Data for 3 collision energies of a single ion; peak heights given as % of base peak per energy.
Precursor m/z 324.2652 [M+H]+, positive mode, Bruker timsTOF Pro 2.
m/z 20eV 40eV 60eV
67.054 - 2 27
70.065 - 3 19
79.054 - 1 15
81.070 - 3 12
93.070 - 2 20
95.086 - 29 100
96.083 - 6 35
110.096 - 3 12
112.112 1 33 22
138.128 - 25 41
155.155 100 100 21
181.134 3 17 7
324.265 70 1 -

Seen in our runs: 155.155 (C9H19N2+) tops the low-energy scan, 95.086 (C7H11+) tops the high-energy scan.
formula: C18H33N3O2
smiles: CCOC1CC(CCNC(=O)N2CCCC23CCN(C)CC3)C1
